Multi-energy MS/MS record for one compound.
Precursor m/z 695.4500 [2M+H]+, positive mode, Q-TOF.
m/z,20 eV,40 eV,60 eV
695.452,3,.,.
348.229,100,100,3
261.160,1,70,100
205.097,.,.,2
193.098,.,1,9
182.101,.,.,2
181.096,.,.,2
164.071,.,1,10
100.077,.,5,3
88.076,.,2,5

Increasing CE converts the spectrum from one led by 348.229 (C19H30N3O3+) to one led by 261.160 (C15H21N2O2+).
Q: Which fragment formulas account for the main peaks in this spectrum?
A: 348.229 C19H30N3O3+; 261.160 C15H21N2O2+
Q: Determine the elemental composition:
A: C19H29N3O3
Q: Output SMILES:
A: CC(C)c1cc(C(=O)N2CCC(C)(N3CCOCC3)CC2)cc(O)n1
